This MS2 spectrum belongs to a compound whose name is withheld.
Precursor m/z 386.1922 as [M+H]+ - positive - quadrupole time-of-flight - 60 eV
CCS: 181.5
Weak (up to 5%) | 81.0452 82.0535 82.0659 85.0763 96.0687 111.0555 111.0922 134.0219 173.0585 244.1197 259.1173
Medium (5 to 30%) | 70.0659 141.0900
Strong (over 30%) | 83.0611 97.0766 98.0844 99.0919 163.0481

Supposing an [M+H]+ ion, M works out to 386.1922 - 1.0073 = 385.1849 Da.
Mass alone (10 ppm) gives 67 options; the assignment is C16H22F3N7O, error +2.9 ppm, RDBE 8.
Consistent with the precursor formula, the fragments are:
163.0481 C6H6F3N2+, loss of C10H17N5O
99.0919 C5H11N2+, loss of C11H12F3N5O
98.0844 C5H10N2+, loss of C11H13F3N5O
97.0766 C5H9N2+, loss of C11H14F3N5O
83.0611 C4H7N2+, loss of C12H16F3N5O
The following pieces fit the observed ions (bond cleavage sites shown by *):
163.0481 *Cc1cn(C)nc1C(F)(F)F
99.0919 *C1CN(*)CCN1C
98.0844 *C1CN(*)CCN1C
97.0766 *C1CN(*)CCN1C
The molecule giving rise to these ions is CN1CCN(C(=O)NCc2cn(C)nc2C(F)(F)F)CC1c1nccn1C (C16H22F3N7O).
